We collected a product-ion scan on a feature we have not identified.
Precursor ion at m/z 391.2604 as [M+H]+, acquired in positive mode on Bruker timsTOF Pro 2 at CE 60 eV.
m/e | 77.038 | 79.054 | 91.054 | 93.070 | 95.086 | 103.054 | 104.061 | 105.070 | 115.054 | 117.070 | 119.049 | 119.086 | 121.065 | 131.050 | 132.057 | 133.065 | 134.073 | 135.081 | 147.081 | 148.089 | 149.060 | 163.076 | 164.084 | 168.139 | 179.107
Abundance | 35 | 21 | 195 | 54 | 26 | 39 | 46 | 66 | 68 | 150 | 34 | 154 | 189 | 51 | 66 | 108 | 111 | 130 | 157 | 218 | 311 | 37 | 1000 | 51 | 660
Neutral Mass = 390.2519
Precursor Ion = C22H35N2O4+
Fragments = 179.107 C11H15O2+; 164.084 C10H12O2+; 149.060 C9H9O2+; 148.089 C10H12O+; 147.081 C10H11O+; 121.065 C8H9O+; 119.086 C9H11+; 91.054 C7H7+
Diagnostic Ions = 91.054 = benzyl/tropylium
Formula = C22H34N2O4
Rdbe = 7
Groups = amide, methoxy, tertiary amine, benzene ring, morpholine
Smiles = COc1cc(C)c(C(C)NC(=O)CN2CCOC3(CCCCC3)C2)cc1OC
